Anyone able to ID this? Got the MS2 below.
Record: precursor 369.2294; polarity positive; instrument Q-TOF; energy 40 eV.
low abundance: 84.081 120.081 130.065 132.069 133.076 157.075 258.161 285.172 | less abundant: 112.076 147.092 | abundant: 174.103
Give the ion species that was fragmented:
[M+H]+
Neutral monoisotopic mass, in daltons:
368.2212
m/z 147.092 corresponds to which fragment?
C9H11N2+
Do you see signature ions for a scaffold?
84.081 = tetrahydropyridinium (piperidine type)
Suggest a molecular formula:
C21H28N4O2
Hydrogen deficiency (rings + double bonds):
10
Groups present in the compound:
amide, benzene ring, piperidine, pyrazole
Candidate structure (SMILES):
Cc1ccccc1-n1nccc1NC(=O)C1CCN(C(=O)C(C)(C)C)CC1
